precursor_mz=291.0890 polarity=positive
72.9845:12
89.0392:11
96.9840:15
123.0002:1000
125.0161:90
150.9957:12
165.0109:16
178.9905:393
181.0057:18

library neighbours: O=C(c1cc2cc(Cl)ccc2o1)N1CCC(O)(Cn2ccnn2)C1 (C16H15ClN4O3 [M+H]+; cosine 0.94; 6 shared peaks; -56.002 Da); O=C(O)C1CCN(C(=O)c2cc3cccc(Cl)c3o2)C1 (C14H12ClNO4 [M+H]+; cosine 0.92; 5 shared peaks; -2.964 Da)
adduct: [M+H]+
formula: C15H15ClN2O2
fragments: 178.9905 C9H4ClO2+; 125.0161 C7H6Cl+; 123.0002 C7H4Cl+
rdbe: 9
smiles: O=C(c1cc2cc(Cl)ccc2o1)N1CC2CNCC2C1
instrument: Bruker timsTOF Pro 2
collision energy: 60 eV
ccs: 170.2
